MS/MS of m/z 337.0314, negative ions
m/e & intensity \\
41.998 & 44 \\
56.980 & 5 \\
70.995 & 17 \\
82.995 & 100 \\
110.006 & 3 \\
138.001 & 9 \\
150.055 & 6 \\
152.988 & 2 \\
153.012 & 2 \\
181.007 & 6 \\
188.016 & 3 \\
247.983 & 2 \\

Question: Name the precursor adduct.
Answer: [M-H]-
Question: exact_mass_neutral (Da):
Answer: 338.0395
Question: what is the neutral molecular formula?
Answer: C14H14N2O4S2
Question: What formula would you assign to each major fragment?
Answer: 181.007 C7H5N2O2S-; 138.001 C6H4NOS-; 110.006 C5H4NS-; 82.995 C4H3S-; 41.998 CNO-
Question: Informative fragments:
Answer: 41.998 = cyanate
Question: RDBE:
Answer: 9
Question: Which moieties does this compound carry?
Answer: ester, amide, thiophene
Question: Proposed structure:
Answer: CCOC(=O)c1c(NC(=O)c2cccs2)sc(C(N)=O)c1C
Question: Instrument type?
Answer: Orbitrap ID-X
Question: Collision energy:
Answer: 60% (normalized)
